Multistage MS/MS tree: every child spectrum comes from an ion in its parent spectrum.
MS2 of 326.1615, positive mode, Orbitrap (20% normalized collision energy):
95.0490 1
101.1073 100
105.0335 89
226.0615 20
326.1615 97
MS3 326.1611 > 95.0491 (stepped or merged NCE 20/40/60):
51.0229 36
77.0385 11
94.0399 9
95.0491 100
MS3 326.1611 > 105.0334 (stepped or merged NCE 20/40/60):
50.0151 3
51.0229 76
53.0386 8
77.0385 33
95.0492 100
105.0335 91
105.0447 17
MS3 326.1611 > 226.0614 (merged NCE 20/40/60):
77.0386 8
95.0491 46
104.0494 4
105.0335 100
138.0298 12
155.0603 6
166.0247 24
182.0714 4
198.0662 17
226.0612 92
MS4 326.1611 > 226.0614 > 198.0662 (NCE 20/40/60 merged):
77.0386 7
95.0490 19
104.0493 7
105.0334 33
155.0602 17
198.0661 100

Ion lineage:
C17H20N5O2+ -(C11H13N5O)-> C6H7O+
C17H20N5O2+ -(C10H15N5O)-> C7H5O+
- Which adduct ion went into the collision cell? [M+H]+
- Molecular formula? C17H19N5O2
- Annotated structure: Nc1nccnc1C(=O)N1CCCN(C(=O)c2ccccc2)CC1
